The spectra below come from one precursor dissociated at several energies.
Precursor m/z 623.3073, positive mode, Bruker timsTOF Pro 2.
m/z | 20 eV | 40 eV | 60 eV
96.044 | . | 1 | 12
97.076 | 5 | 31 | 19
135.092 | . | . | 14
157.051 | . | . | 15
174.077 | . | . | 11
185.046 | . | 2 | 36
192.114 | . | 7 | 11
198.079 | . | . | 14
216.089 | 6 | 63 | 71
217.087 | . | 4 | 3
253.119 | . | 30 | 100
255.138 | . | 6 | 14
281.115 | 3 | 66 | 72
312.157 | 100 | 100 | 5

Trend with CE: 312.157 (C15H18N7O+) dominant early, 253.119 (C13H13N6+) dominant late.
adduct: [2M+H]+
fragments: 312.157 C15H18N7O+, 281.115 C14H13N6O+, 253.119 C13H13N6+, 216.089 C10H10N5O+, 198.079 C10H8N5+, 192.114 C10H14N3O+, 185.046 C9H5N4O+, 174.077 C8H8N5+
formula: C15H17N7O
smiles: C1C(=O)N(C)C(c2cnn(C)c2C)C1Nc1cnc(C#N)cn1
